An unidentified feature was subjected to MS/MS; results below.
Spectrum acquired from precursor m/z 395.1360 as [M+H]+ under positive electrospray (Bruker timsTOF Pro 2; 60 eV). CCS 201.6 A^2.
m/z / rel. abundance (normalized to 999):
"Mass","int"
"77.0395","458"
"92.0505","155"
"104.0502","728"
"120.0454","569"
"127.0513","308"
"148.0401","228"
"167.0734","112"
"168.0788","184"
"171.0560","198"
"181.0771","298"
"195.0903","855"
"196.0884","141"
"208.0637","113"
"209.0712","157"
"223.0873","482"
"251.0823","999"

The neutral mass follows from [M+H]+ as 395.1360 - 1.0073 = 394.1287 Da.
Formula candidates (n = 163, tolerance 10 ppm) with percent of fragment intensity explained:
C13H18N10O3S +0.8 ppm, 100%
C11H20F2N10S2 +1.4 ppm, 85%
C11H20FN8O5P +2.3 ppm, 97%
C20H18N4O5 +2.5 ppm, 100%
Result: C20H18N4O5 (+2.5 ppm, RDBE 14). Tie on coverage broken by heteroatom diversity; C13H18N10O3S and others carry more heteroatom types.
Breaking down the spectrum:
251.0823 C15H11N2O2+, loss of C5H8N2O3
223.0873 C14H11N2O+, loss of C6H8N2O4
209.0712 C13H9N2O+, loss of C7H10N2O4
181.0771 C12H9N2+, loss of C8H10N2O5
171.0560 C10H7N2O+, loss of C10H12N2O4
127.0513 C5H7N2O2+, loss of C15H12N2O3
77.0395 C6H5+, loss of C14H14N4O5; phenyl
Bond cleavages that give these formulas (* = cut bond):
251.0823 *C(=O)c1cn(-c2ccccc2)nc1-c1ccc(C)o1
223.0873 *c1cn(-c2ccccc2)nc1-c1ccc(C)o1
209.0712 *c1ccc(-c2nn(-c3ccccc3)cc2*)o1
171.0560 *C(=O)c1cn(-c2ccccc2)nc1*
Identity: 2-oxo-2-(2-oxoimidazolidin-1-yl)ethyl 3-(5-methylfuran-2-yl)-1-phenyl-1H-pyrazole-4-carboxylate, C20H18N4O5, structure c1(C)ccc(-c2nn(-c3ccccc3)cc2C(=O)OCC(=O)N2CCNC2=O)o1.
